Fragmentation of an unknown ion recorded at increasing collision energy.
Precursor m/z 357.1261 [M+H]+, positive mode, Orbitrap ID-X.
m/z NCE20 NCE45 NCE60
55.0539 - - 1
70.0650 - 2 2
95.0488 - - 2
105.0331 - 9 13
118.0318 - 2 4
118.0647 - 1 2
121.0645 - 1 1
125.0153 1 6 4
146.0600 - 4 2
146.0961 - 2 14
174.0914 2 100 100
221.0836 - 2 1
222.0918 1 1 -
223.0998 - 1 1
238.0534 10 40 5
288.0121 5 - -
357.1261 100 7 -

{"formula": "C19H20N2O3S", "smiles": "O=C(c1ccc(S(=O)(=O)N2CCCC2)cc1)N1CCc2ccccc21"}
